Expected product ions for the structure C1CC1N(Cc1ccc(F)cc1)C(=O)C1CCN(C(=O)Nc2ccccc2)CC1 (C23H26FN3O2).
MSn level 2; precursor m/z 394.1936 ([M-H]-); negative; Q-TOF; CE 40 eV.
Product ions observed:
m/e,RA
275.157,29
245.129,4
235.126,64
192.118,5
190.103,3
164.088,93
162.072,7
154.122,28
126.092,10
118.034,11
118.029,17
110.061,22
109.048,10
95.030,100
92.054,7
92.050,31
